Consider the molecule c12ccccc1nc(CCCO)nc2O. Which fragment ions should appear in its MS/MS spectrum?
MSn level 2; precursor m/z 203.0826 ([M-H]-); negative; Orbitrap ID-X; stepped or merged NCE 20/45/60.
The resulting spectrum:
mass	203.082	201.066	185.071	183.056	173.072	171.056	159.056	158.049	145.040	66.035	41.998
rel. int.	1.00	0.09	0.45	0.05	0.20	0.02	0.04	0.09	0.03	0.12	0.04
